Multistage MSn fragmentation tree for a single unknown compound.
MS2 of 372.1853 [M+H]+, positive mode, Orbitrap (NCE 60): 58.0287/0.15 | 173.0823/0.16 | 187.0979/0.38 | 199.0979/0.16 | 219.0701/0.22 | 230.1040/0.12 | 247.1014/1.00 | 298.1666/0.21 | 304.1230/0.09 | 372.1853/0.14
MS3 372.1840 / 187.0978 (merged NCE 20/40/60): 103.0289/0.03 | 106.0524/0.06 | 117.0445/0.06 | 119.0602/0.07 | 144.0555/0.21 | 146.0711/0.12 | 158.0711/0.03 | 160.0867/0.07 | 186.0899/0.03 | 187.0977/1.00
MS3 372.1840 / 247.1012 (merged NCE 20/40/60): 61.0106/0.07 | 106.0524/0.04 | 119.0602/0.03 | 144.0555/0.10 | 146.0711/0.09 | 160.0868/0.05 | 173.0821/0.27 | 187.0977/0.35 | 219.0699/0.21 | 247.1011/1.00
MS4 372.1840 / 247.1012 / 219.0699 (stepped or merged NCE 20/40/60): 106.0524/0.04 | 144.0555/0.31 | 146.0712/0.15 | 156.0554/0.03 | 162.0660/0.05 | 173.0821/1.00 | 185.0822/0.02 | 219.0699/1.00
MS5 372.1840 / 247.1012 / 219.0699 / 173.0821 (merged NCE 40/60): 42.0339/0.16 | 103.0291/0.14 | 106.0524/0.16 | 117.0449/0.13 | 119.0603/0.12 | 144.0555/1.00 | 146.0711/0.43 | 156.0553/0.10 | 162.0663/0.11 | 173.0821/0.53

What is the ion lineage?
C19H26N5OS+, minus C9H15NOS gives C10H11N4+
C19H26N5OS+, minus C7H11NO gives C12H15N4S+, minus C2H4 gives C10H11N4S+, minus CH2S gives C9H9N4+
{"formula": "C19H25N5OS", "smiles": "O=C(Cn1ccnc1-c1ccnc(N2CCSCC2)c1)NC1CCCC1"}
